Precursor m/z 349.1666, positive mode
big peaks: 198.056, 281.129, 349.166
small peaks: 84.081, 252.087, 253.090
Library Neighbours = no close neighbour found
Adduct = [M+H]+
Candidate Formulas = C20H20N4O2 (+2.0 ppm), C18H25N2O3P (-2.7 ppm), C12H27F2N2O5P (-9.3 ppm); 63 CHNOPSFCl formulas within 10 ppm
Formula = C20H20N4O2
Fragments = 281.129 C17H17N2O2+, 198.056 C12H8NO2+, 84.081 C5H10N+
Smiles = O=C(c1cccnc1Oc1ccccc1)N1CCCC(n2cccn2)C1
Instrument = Bruker timsTOF Pro 2
Collision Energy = 20 eV
Ccs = 178.8
